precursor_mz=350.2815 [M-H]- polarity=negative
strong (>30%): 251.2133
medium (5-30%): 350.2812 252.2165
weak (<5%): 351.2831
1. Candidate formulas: C20H37N3O2 (+0.6 ppm), C15H38ClN7 (+3.0 ppm), C15H35F2N7 (-9.7 ppm); 8 CHNOPSFCl formulas within 10 ppm
2. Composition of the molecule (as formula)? C20H37N3O2
3. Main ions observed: 251.2133 C15H27N2O-
4. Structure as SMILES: CC(C)CNC(=O)N1CCCC(CC(=O)NC2CCCCCCC2)C1
5. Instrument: Bruker timsTOF Pro 2
6. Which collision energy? 20 eV
7. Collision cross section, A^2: 194.3
